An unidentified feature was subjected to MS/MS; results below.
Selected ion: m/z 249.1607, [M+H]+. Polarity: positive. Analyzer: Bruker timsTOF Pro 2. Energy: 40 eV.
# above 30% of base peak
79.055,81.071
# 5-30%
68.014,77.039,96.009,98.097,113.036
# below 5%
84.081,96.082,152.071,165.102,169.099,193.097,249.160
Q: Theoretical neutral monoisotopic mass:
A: 248.1525
Q: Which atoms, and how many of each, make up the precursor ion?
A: C14H21N2O2+
Q: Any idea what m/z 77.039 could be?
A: C6H5+
Q: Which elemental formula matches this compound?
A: C14H20N2O2
Q: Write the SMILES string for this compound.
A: CC(C)(C)c1nocc1C(=O)N1C2CCC1CC2
